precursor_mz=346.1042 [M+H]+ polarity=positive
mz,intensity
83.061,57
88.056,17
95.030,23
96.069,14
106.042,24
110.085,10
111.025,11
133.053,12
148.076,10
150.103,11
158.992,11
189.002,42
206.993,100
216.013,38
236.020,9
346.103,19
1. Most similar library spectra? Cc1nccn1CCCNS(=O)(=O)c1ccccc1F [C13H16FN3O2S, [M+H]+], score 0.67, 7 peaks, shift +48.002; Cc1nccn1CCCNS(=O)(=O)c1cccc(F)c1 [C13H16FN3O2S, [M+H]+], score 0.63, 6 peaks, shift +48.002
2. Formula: C14H17F2N3O3S
3. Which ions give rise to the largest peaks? 206.993 C7H5F2O3S+, 189.002 C7H6FO3S+, 83.061 C4H7N2+
4. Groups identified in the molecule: sulfonamide; benzene ring; imidazole
5. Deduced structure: Cc1nccn1CCCNS(=O)(=O)c1ccccc1OC(F)F
6. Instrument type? Bruker timsTOF Pro 2
7. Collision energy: 40 eV
8. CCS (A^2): 170.6
